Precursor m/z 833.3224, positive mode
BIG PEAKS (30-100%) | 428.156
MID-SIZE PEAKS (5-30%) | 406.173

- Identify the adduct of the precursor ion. [2M+Na]+
- Which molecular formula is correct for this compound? C21H22F3N3O2
- Which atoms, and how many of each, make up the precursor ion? C42H44F6N6NaO4+
- Which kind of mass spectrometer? Bruker timsTOF Pro 2
- Collision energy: 40 eV
- Collision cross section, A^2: 260.9
